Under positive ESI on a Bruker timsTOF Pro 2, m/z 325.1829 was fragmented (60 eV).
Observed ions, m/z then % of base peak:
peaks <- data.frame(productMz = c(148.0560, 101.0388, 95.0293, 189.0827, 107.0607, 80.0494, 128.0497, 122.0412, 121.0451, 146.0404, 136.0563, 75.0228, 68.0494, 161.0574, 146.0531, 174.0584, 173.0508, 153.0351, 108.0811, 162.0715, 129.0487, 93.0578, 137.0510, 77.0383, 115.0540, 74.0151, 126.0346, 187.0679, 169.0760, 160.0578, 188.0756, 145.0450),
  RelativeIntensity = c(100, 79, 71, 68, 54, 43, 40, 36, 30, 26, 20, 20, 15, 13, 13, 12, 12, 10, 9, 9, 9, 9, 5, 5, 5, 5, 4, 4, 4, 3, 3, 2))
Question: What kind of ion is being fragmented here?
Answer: [M+H]+
Question: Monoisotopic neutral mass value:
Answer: 324.1750
Question: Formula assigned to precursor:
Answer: C19H22FN4+
Question: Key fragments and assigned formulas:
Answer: 189.0827 C11H10FN2+, 101.0388 C8H5+, 95.0293 C6H4F+
Question: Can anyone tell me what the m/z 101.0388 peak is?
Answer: C8H5+
Question: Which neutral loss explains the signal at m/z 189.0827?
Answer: C8H12N2
Question: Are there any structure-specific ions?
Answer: 77.0383 = phenyl
Question: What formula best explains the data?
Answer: C19H21FN4
Question: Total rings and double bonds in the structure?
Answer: 11
Question: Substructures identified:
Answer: secondary amine, benzene ring, pyridine, pyrazole, aryl fluoride
Question: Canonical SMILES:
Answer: CCC(NCc1cn(-c2cccc(F)c2)nc1C)c1ccncc1
